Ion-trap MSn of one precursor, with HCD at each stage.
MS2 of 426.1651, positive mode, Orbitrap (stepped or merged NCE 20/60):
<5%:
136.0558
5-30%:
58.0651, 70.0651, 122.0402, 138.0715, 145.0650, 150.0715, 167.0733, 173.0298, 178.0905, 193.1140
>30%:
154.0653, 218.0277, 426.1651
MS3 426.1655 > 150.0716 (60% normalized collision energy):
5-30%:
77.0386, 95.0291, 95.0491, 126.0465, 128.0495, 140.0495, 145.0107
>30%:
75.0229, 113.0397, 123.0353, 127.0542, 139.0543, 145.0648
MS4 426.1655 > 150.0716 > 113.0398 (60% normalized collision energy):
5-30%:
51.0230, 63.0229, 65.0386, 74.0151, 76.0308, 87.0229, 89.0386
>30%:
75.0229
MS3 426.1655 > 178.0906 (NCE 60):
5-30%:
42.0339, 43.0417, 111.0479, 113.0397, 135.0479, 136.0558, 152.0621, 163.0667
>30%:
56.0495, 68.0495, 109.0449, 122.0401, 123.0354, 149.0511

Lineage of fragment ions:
C23H25FN3O2S+ -(C14H16N2O2S)-> C9H9FN+
adduct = [M+H]+
formula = C23H24FN3O2S
smiles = O=S1(=O)c2cccc3cccc(c23)N1CCCN1CCN(c2ccc(F)cc2)CC1
name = Fananserin
